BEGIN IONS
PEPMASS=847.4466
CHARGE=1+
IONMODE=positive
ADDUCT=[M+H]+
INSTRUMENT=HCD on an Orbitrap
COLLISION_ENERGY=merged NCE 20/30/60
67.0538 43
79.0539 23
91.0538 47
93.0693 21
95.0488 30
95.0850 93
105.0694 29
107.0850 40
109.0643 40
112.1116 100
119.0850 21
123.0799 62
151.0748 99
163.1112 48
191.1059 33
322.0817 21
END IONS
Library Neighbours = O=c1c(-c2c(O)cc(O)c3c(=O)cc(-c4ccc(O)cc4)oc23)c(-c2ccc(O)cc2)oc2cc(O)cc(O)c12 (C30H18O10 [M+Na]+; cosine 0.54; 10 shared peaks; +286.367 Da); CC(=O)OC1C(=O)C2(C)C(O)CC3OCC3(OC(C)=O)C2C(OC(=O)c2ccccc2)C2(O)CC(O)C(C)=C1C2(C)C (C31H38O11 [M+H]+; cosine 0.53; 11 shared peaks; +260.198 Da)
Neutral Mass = 846.4415
Formula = C46H62N4O11
Precursor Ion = C46H63N4O11+
Class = Phenylpropanoids and polyketides > Macrolactams
Smiles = C1CN(CC(C)C)CCC12N=C1C(=C3NC(=O)C(C)=CC=CC(C)C(O)C(C)C(O)C(C)C(OC(C)=O)C(C)C(OC)C=COC4(C)Oc5c(C)c(O)c(c1c5C4=O)C3=O)N2
Name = Rifabutin
